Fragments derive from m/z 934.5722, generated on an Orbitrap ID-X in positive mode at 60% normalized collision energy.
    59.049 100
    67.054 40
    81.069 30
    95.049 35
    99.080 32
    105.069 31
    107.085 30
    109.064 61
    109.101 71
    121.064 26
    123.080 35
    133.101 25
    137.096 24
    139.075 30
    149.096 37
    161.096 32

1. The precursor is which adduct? [M+NH4]+
2. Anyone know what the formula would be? C47H80O17
3. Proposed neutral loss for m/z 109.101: C39H71NO17
4. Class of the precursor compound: Organic oxygen compounds > Organooxygen compounds
5. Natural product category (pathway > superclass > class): Polyketides; Polyethers
6. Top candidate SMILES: COC1CC(OC2CC(C3OC(C)(O)C(C)CC3C)OC2C2(C)CCC(C3(C)CCC4(CC(O)C(C)C(C(C)C5OC(O)(CC(=O)O)C(C)C(OC)C5OC)O4)O3)O2)OC(C)C1OC
7. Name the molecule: Maduramicin
8. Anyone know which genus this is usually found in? Actinomadura
